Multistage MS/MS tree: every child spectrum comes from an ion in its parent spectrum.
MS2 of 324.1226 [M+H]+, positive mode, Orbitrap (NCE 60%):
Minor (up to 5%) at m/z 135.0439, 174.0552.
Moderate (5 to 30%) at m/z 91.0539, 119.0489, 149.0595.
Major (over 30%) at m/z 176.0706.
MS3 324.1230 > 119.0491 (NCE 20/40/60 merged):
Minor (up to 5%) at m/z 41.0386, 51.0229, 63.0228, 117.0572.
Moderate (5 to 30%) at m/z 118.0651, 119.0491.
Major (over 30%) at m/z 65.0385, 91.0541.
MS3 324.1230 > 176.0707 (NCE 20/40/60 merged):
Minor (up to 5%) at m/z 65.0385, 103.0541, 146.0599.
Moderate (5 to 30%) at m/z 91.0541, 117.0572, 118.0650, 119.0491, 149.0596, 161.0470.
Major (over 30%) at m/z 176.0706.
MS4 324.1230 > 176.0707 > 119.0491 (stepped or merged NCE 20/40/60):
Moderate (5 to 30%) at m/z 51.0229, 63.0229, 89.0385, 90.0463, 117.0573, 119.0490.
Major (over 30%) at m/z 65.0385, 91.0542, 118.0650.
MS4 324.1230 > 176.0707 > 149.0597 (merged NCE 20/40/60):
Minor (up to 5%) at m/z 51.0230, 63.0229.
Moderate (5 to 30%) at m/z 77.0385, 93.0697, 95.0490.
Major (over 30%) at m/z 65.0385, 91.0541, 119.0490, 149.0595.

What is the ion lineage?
C19H18NO4+ -(C11H11NO3)-> C8H7O+
C19H18NO4+ -(C9H8O2)-> C10H10NO2+ -(C2H3NO)-> C8H7O+
C19H18NO4+ -(C9H8O2)-> C10H10NO2+ -(CHN)-> C9H9O2+
{"formula": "C19H17NO4", "class": "Alkaloids and derivatives / Protoberberine alkaloids and derivatives", "smiles": "c1cc2c(c3c1CC1c4cc5c(cc4CCN1C3)OCO5)OCO2", "name": "(S)-Stylopine"}
